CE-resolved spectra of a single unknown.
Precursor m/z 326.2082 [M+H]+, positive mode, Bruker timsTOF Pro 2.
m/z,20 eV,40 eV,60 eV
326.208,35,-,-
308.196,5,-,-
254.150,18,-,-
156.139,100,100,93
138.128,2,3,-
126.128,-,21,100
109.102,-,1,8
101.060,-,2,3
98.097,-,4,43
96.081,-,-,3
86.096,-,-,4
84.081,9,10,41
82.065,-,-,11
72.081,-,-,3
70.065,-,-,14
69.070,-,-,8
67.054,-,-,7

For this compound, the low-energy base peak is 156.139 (C9H18NO+) and the high-energy base peak is 126.128 (C8H16N+).
Which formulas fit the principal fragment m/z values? 254.150 C12H20N3O3+; 156.139 C9H18NO+; 126.128 C8H16N+; 98.097 C6H12N+; 84.081 C5H10N+; 82.065 C5H8N+; 70.065 C4H8N+
Molecular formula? C16H27N3O4
Substance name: 4-{[5-(3-methoxyoxolan-3-yl)-1,3,4-oxadiazol-2-yl]methyl}-2,2,6,6-tetramethylmorpholine
Any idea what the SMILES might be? COC1(c2nnc(CN3CC(C)(C)OC(C)(C)C3)o2)CCOC1
